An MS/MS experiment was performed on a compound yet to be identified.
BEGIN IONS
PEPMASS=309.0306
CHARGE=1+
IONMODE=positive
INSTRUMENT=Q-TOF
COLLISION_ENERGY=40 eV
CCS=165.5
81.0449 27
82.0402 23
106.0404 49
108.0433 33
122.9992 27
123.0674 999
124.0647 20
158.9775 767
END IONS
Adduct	[M+H]+
Formula	C13H10Cl2N4O
Smiles	Cn1cc(C#N)c(NC(=O)Cc2cccc(Cl)c2Cl)n1
